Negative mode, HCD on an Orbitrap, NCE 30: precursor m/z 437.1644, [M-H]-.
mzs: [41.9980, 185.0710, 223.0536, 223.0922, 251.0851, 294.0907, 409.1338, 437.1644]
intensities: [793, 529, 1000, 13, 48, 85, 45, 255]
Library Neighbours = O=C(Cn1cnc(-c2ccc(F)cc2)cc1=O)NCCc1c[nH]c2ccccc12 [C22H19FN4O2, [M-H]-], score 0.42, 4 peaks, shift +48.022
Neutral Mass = 438.1726
Formula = C23H26N4O3S
Fragments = 409.1338 C21H21N4O3S-; 294.0907 C13H16N3O3S-; 251.0851 C12H15N2O2S-; 223.0536 C10H11N2O2S-; 41.9980 CNO-
Smiles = CCn1c(C(=O)NCCc2c[nH]c3ccccc23)cc2cc(S(=O)(=O)N(C)C)ccc21
Name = 5-(DIMETHYLSULFAMOYL)-1-ETHYL-N-[2-(1H-INDOL-3-YL)ETHYL]-1H-INDOLE-2-CARBOXAMIDE
